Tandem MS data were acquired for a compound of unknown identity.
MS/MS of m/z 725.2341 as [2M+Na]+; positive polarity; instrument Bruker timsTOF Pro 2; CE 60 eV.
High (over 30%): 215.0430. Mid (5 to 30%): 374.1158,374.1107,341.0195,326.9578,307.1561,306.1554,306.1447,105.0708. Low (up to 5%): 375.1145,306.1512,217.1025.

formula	C19H17N3O4
smiles	O=C(O)C1Cc2ccccc2CN1C(=O)Cn1c(=O)[nH]c2ccccc21
